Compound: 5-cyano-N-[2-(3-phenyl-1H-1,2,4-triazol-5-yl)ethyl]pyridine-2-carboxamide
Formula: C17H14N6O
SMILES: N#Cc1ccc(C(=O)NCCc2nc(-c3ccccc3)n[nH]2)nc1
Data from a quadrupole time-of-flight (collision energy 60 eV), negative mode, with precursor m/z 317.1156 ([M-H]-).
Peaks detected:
103.030[7], 115.042[68], 142.066[3], 142.071[4], 158.073[100], 170.072[3]
